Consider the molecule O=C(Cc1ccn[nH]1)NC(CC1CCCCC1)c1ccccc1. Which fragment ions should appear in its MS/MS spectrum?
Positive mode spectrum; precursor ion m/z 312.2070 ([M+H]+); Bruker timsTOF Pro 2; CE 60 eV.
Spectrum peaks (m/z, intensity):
productMz <- c(65.040, 77.040, 79.055, 81.046, 91.055, 103.055, 105.071, 109.040)
I <- c(2, 2, 3, 23, 100, 3, 11, 5)
